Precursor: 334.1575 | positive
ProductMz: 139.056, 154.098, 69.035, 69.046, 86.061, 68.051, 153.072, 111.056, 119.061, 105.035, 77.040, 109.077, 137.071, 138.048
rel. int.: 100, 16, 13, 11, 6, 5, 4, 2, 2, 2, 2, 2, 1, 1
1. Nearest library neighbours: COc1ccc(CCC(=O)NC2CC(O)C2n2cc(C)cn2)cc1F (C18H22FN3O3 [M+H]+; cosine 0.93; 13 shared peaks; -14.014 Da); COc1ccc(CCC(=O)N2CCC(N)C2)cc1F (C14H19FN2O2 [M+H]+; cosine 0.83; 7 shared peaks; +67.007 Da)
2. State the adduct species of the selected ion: [M+H]+
3. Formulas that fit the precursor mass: C17H20FN3O3 (+4.1 ppm), C25H19N (-4.6 ppm), C10H23N9S2 (-4.7 ppm), C14H24ClF4NO (+5.9 ppm), C10H17F2N9O2 (+8.7 ppm); 46 CHNOPSFCl formulas within 10 ppm
4. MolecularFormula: C17H20FN3O3
5. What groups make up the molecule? amide, alcohol, methoxy, benzene ring, pyrazole, aryl fluoride
6. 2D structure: C1(NC(=O)CCc2ccc(OC)c(F)c2)CC(O)C1n1cccn1
7. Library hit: 3-(3-fluoro-4-methoxyphenyl)-N-[(1S,2R,3R)-3-hydroxy-2-(1H-pyrazol-1-yl)cyclobutyl]propanamide
8. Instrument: Bruker timsTOF Pro 2
9. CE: 40 eV
10. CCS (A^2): 168.8
